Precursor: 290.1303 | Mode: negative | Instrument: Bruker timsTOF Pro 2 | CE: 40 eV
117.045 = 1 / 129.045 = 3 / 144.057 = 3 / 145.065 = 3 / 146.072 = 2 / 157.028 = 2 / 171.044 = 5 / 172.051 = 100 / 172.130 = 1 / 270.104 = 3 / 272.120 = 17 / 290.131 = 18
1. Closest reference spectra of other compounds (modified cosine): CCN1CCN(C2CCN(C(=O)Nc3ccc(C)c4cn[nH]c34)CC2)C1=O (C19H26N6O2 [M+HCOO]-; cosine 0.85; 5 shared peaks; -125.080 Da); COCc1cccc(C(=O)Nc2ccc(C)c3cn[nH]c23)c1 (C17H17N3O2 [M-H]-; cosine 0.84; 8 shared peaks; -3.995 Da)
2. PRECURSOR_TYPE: [M-H]-
3. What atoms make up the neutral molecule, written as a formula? C18H17N3O
4. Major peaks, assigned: 272.120 C18H14N3-; 172.051 C9H6N3O-; 129.045 C8H5N2-
5. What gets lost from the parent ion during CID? H2O (water) to 272.120
6. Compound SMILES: c1cc2c(cc1C(=O)Nc1ccc(C)c3cn[nH]c13)CCC2
